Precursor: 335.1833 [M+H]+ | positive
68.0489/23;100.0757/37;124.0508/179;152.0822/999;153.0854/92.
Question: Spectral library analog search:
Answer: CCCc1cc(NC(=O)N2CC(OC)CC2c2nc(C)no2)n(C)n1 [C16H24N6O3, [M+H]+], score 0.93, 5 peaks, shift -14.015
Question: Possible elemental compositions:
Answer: C20H27FOS (-1.9 ppm), C15H22N6O3 (+2.0 ppm), C15H30N2O2S2 (+3.5 ppm); 35 CHNOPSFCl formulas within 10 ppm
Question: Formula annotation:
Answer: C15H22N6O3
Question: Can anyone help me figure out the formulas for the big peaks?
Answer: 152.0822 C7H10N3O+; 124.0508 C5H6N3O+; 100.0757 C5H10NO+
Question: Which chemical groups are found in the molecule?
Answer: methoxy, urea, pyrrolidine, pyrazole
Question: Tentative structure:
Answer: CCc1cc(NC(=O)N2CC(OC)CC2c2nc(C)no2)n(C)n1
Question: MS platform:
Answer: Bruker timsTOF Pro 2
Question: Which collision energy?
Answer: 40 eV
Question: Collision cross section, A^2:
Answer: 181.4
